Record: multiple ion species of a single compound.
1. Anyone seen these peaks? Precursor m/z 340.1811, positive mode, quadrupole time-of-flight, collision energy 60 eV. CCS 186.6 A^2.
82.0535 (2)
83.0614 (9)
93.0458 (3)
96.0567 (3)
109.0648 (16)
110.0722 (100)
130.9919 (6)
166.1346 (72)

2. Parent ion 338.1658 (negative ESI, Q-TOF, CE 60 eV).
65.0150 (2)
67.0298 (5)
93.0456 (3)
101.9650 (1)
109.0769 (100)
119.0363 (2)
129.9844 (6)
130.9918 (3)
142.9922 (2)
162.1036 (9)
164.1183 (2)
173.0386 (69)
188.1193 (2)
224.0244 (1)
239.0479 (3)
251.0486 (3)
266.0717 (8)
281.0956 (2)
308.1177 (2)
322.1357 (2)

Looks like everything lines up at 339.1738 from 340.1811 as [M+H]+, 339.1731 from 338.1658 as [M-H]- neutral.
- Deduce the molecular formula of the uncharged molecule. C15H25N5O2S
- Which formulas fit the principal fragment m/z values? from the [M-H]- precursor, 266.0717 C10H12N5O2S-; 173.0386 C6H9N2O2S-; 130.9918 C3H3N2O2S-; 109.0769 C6H9N2-; 67.0298 C3H3N2-
- Name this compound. N-[3-(2,2-dimethylpropyl)-1-methyl-1H-pyrazol-5-yl]-1-(propan-2-yl)-1H-pyrazole-4-sulfonamide
- Proposed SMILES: CC(C)n1cc(S(=O)(=O)Nc2cc(CC(C)(C)C)nn2C)cn1
